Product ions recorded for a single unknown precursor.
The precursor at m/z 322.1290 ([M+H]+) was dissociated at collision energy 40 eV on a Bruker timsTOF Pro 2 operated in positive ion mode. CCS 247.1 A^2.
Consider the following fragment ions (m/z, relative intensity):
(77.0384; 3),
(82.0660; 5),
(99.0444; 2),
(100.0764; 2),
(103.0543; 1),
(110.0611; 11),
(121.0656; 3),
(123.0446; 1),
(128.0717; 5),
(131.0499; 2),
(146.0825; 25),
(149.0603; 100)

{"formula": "C16H19NO6", "groups": "carboxylic acid; amide; alcohol; benzene ring; piperidine", "smiles": "O=C(Cc1ccc2c(c1)OCCO2)N1CCC(O)(C(=O)O)CC1"}
